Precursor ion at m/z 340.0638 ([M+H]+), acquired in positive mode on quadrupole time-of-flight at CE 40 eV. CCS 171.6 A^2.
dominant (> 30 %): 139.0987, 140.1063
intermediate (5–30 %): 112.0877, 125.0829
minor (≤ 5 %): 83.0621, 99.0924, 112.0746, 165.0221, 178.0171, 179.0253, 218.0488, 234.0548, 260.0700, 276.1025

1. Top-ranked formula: C13H14ClN5O2S
2. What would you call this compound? 3-chloro-2-cyano-N-[1-methyl-3-(propan-2-yl)-1H-1,2,4-triazol-5-yl]benzene-1-sulfonamide
3. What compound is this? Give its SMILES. CC(C)c1nc(NS(=O)(=O)c2cccc(Cl)c2C#N)n(C)n1
